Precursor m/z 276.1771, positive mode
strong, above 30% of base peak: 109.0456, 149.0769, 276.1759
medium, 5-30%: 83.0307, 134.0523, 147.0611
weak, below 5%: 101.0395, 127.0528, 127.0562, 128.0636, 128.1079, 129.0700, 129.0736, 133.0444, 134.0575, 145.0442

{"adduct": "[M+H-H2O]+", "formula": "C17H24FNO2", "smiles": "C(NC1CC(c2ccc(F)cc2)C1)C1(CCO)CCOC1", "instrument": "Bruker timsTOF Pro 2", "collision_energy": "20/40/60 eV combined", "ccs": "164.2"}
